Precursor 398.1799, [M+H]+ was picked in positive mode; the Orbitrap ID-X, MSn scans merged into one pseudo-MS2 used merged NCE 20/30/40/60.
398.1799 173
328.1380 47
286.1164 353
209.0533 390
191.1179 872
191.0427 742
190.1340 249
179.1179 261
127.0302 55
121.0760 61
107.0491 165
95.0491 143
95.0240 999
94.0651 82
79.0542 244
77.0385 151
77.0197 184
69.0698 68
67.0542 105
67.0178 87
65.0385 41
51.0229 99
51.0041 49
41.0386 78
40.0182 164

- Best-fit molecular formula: C18H22F3N5O2
- Formula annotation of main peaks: 191.1179 C11H15N2O+; 191.0427 C7H6F3N2O+; 95.0240 C4H3N2O+
- RDBE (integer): 9
- What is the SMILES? CC(C)c1nnc(C23CCC2CCN3C(=O)c2ccn(CCC(F)(F)F)n2)o1
